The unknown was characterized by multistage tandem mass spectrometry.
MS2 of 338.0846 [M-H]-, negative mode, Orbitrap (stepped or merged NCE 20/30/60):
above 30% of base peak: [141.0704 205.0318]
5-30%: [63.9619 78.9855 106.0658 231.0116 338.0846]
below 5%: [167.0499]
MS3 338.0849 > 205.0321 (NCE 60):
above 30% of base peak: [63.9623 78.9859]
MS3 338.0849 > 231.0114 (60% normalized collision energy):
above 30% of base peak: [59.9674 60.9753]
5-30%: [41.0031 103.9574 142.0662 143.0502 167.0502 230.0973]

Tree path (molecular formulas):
C19H16NO3S- -(C8H7NO)-> C11H9O2S-
C19H16NO3S- -(C7H9N)-> C12H7O3S-
{"formula": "C19H17NO3S", "smiles": "c1(S(=O)(=O)CC(=O)Nc2cccc(C)c2)ccc2ccccc2c1"}
